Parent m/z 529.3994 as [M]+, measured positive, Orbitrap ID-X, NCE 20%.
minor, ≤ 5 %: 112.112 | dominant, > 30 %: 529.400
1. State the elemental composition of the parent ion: C32H53N2O4+
2. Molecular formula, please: C32H53N2O4+
3. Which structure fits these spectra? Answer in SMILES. C(C)(=O)OC1C([N+]2(CC=C)CCCC2)CC2C3CCC4CC(O)C(N5CCOCC5)CC4(C)C3CCC21C
4. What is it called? Rocuronium
